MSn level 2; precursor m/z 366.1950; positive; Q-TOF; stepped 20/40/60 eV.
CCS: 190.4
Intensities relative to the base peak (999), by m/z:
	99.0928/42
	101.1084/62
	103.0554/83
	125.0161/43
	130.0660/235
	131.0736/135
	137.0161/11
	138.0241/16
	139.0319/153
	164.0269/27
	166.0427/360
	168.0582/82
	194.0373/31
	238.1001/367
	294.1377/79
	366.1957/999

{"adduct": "[M+H]+", "formula": "C19H28ClN3O2", "rdbe": "7", "smiles": "CN1CCN(C(=O)CN2CC(c3ccccc3Cl)OCC2(C)C)CC1", "name": "2-[2-(2-chlorophenyl)-5,5-dimethylmorpholin-4-yl]-1-(4-methylpiperazin-1-yl)ethan-1-one"}
